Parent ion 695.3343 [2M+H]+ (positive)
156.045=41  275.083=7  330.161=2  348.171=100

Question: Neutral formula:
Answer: C21H21N3O2
Question: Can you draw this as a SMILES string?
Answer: CCN(CC)C(=O)c1ccc(NC(=O)c2cccc3cccnc23)cc1
Question: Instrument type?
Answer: Bruker timsTOF Pro 2
Question: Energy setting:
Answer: 40 eV
Question: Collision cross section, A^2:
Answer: 263.3
